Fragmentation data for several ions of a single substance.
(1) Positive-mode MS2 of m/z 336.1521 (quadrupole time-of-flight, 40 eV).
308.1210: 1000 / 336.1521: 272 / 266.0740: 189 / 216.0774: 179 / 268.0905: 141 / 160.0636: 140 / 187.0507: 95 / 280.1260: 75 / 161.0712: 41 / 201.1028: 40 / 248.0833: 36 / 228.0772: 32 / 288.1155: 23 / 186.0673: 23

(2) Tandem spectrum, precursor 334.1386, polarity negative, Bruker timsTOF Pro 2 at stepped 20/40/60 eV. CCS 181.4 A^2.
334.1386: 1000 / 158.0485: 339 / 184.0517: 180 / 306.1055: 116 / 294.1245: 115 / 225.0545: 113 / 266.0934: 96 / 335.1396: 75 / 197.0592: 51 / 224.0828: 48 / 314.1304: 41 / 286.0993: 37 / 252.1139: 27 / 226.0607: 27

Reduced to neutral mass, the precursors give 335.1448 from 336.1521 as [M+H]+, 335.1459 from 334.1386 as [M-H]-.
Question: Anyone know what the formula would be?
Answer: C17H19F2N3O2
Question: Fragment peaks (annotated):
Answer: from the [M+H]+ precursor, 308.1210 C15H16F2N3O2+, 268.0905 C12H12F2N3O2+, 266.0740 C12H10F2N3O2+, 216.0774 C11H10N3O2+, 160.0636 C9H8N2O+
Question: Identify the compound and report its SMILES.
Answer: Cc1nc2cc(C(=O)N(CC(F)F)CC3CCC3)ccc2c(=O)[nH]1
